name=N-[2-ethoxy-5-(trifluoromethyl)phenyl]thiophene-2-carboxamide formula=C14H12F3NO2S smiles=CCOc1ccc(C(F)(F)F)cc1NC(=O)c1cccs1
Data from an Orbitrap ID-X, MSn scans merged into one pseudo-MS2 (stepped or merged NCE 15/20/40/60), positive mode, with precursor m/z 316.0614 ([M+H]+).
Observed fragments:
[79.021,0.03];[82.995,0.13] = C4H3S+;[110.990,1.00] = C5H3OS+;[125.005,0.02];[247.064,0.07];[256.069,0.12];[316.060,0.06] = C14H13F3NO2S+
